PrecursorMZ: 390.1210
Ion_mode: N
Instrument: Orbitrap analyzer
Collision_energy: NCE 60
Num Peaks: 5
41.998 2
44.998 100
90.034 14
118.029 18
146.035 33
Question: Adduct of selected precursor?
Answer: [M+HCOO]-
Question: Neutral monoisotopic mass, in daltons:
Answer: 345.1226
Question: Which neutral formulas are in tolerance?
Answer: C19H15N5O2 (+0.6 ppm), C11H25ClFN5S2 (+1.2 ppm), C11H25ClN3O5P (+2.2 ppm), C14H15F4N5O (+4.4 ppm), C18H19NO6 (+4.5 ppm); 33 CHNOPSFCl formulas within 5 ppm
Question: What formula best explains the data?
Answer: C19H15N5O2
Question: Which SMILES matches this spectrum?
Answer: O=C(NCCn1nnc2ccccc2c1=O)c1ccc2ncccc2c1
